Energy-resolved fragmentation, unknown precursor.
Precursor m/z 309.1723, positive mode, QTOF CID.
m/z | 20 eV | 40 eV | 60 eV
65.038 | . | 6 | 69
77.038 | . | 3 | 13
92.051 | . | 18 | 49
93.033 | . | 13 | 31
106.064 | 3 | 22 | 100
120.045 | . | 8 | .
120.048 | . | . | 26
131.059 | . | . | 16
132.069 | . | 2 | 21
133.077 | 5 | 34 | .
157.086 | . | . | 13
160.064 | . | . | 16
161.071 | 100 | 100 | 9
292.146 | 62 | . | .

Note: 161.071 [C9H9N2O+] is the top peak at low CE, replaced by 106.064 [C7H8N+] once the energy is high.
- Adduct: [M+H]+
- MS2 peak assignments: 292.146 C18H18N3O+; 161.071 C9H9N2O+; 133.077 C8H9N2+; 132.069 C8H8N2+; 131.059 C8H7N2+; 106.064 C7H8N+; 77.038 C6H5+
- Molecular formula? C18H20N4O
- Name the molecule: N-[(1R,2R)-1-amino-2,3-dihydro-1H-inden-2-yl]-4-cyclopropyl-2-methylpyrimidine-5-carboxamide
- Propose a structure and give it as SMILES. Cc1ncc(C(=O)NC2Cc3ccccc3C2N)c(C2CC2)n1
